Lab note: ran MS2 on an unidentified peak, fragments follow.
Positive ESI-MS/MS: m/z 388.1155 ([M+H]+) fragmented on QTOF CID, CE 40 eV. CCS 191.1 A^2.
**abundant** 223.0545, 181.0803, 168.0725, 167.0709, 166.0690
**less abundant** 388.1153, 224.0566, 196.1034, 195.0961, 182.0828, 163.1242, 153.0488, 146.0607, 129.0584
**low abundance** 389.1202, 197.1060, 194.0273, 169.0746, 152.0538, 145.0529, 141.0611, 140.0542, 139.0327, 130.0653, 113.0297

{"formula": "C19H21N3O2S2", "groups": "sulfonamide; benzene ring; pyridine; thiazole", "smiles": "CCc1nc2c(s1)C(N(C)S(=O)(=O)c1cccc3cnccc13)CCC2"}
